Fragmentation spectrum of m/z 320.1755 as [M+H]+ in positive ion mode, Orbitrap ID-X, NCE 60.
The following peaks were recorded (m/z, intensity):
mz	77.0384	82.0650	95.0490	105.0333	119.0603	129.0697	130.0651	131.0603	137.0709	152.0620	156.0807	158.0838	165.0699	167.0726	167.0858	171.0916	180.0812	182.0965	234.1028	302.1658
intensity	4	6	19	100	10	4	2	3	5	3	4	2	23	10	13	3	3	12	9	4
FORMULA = C20H21N3O
NAME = 5-bromo-N'-[3,4-dihydrospiro(isoquinoline-3,1'-cyclopentane)-1-yl]benzohydrazide
SMILES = O=C(NNC1=NC2(CCCC2)Cc2ccccc21)c1ccccc1
